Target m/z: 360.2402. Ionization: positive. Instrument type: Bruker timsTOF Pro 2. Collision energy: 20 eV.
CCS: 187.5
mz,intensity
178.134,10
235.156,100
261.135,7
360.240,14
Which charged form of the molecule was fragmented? [M+H]+
Elemental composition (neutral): C19H29N5O2
Which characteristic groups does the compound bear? amide; tertiary amine; urea; pyridine; piperazine
Inferred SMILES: O=C(NCC(=O)N1CCN(Cc2ccccn2)CC1)NC1CCCCC1
